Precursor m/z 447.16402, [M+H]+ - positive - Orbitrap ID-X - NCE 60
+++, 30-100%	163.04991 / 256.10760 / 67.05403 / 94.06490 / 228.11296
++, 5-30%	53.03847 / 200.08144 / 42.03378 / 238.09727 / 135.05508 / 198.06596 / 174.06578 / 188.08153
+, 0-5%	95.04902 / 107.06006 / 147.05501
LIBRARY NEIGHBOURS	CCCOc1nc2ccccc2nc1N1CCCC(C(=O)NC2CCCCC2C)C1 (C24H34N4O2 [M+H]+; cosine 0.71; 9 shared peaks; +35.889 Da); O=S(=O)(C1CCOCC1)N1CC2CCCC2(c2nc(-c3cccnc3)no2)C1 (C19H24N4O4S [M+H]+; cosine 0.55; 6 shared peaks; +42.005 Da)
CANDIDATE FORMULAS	C22H21F3N4O3 (+0.4 ppm), C13H24F2N6O9 (-1.2 ppm), C19H28ClF5N2S (-3.2 ppm); 121 CHNOPSFCl formulas within 5 ppm
FORMULA	C22H21F3N4O3
FRAGMENTS	256.10760 C14H14N3O2+; 228.11296 C13H14N3O+; 94.06490 C6H8N+; 67.05403 C5H7+; 53.03847 C4H5+
GROUPS	amide; methoxy; benzene ring; piperidine; furan; trifluoromethyl
SMILES	COc1ccc(C(F)(F)F)cc1NC(=O)C1CCCN(c2ccc(-c3ccco3)nn2)C1
